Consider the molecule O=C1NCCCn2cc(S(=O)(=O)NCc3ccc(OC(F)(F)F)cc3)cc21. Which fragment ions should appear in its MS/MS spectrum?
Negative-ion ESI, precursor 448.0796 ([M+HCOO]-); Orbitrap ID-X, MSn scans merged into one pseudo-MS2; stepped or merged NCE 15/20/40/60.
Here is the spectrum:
41.9982/43[CNO-] 44.9977/49 63.9619/33[O2S-] 64.9698/96[HO2S-] 66.0345/44[C4H4N-] 84.9901/77[CF3O-] 121.0404/33[C6H5N2O-] 149.0714/857[C8H9N2O-] 213.0335/313[C8H9N2O3S-] 319.0364/42 402.0737/1000[C16H15F3N3O4S-]
